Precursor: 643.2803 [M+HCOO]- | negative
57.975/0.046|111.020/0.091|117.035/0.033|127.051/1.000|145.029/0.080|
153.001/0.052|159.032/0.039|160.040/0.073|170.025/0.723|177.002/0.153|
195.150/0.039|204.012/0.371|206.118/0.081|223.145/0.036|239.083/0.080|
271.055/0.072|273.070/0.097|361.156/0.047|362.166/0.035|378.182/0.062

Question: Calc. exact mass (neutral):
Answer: 598.2825
Question: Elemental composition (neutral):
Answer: C31H42N4O6S
Question: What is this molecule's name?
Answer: cIAP1 ligand 1
Question: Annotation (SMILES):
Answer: CC(C(=O)NC(C(=O)N1CCCC1c1nc(C(=O)c2cccc(O)c2)cs1)C1CCCCC1)N(C)C(=O)OC(C)(C)C
Question: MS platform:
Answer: Orbitrap ID-X
Question: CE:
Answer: NCE 60%
